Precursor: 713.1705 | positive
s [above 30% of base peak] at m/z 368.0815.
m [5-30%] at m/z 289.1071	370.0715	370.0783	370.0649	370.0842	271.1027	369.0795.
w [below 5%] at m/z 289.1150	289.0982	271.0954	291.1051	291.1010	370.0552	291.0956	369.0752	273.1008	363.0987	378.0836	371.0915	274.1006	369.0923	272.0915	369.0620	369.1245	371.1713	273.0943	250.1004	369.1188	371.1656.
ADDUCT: [2M+Na]+
FORMULA: C14H20ClN3O3S
GROUPS: amide; sulfonamide; benzene ring; piperidine; aryl chloride
SMILES: Cc1ccc(C(=O)N2CCCCC2CNS(N)(=O)=O)c(Cl)c1
NAME: N-{[1-(2-chloro-4-methylbenzoyl)piperidin-2-yl]methyl}aminosulfonamide
INSTRUMENT: Bruker timsTOF Pro 2
COLLISION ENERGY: 40 eV
CCS: 252.1
